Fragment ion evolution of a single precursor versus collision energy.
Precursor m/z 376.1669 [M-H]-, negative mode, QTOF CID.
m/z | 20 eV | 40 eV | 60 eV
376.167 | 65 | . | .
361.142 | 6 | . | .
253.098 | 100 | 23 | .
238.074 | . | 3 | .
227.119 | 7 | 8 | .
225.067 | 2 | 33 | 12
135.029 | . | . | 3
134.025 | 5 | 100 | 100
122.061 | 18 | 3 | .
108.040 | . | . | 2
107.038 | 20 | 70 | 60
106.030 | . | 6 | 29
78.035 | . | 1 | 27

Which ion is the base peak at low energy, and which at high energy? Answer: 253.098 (C15H13N2O2-) and 134.025 (C7H4NO2-), respectively.
{"fragments": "253.098 C15H13N2O2-, 225.067 C13H9N2O2-, 134.025 C7H4NO2-, 122.061 C7H8NO-, 107.038 C6H5NO-, 106.030 C6H4NO-, 78.035 C5H4N-", "formula": "C22H23N3O3", "smiles": "COc1ccc(NC(=O)C2CCCN2C(=O)c2cn(C)c3ccccc23)cc1", "name": "N-(4-methoxyphenyl)-1-(1-methyl-1H-indole-3-carbonyl)pyrrolidine-2-carboxamide"}
